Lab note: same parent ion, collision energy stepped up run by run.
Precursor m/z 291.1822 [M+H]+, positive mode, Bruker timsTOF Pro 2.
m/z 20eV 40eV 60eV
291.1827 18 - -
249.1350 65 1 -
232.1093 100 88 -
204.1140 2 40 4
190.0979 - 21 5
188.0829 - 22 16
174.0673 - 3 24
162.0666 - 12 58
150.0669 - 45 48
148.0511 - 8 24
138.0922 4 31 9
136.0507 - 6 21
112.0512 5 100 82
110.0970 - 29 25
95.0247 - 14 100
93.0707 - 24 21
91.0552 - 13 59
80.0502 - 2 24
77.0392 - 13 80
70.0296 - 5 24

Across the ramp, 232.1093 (C12H14N3O2+) is the base peak at the low end and 95.0247 (C4H3N2O+) at the high end.
- Assign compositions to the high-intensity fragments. 249.1350 C12H17N4O2+, 232.1093 C12H14N3O2+, 204.1140 C11H14N3O+, 190.0979 C10H12N3O+, 188.0829 C10H10N3O+, 174.0673 C9H8N3O+, 162.0666 C8H8N3O+, 150.0669 C7H8N3O+
- Proposed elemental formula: C15H22N4O2
- SMILES: CC(C)Oc1ccnc(NC2CCC(=O)NC2C2CC2)n1
